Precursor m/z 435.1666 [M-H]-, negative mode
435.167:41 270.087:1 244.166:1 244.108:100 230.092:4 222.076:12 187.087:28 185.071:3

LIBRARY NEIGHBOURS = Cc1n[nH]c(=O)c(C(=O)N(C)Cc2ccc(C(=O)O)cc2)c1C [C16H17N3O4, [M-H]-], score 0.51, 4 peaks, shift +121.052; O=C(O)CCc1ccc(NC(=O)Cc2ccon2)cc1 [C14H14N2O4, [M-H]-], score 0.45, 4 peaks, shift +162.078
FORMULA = C23H24N4O5
FRAGMENTS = 244.108 C13H14N3O2-, 230.092 C12H12N3O2-
SMILES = CCOC(=O)c1cccc(NC(=O)Cn2c(=O)c(CCC(=O)NC)nc3ccccc32)c1
NAME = ETHYL 3-(2-{3-[2-(METHYLCARBAMOYL)ETHYL]-2-OXO-1,2-DIHYDROQUINOXALIN-1-YL}ACETAMIDO)BENZOATE
INSTRUMENT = Orbitrap ID-X
COLLISION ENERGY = NCE 20%
